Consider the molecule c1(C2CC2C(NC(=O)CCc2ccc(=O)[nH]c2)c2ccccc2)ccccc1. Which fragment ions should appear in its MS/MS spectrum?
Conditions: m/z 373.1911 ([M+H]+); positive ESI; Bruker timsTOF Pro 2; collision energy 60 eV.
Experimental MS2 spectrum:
S (> 30 %): 91.0546 / 128.0624 / 129.0703 | M (5–30 %): 122.0606 / 108.0447 / 127.0549 / 106.0660 | W (≤ 5 %): 104.0500 / 105.0702 / 65.0387 / 167.0814 / 79.0541 / 77.0387 / 150.0559 / 95.0371 / 103.0550 / 178.0782 / 149.0707 / 115.0546 / 80.0493
Ion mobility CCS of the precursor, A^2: 188.8
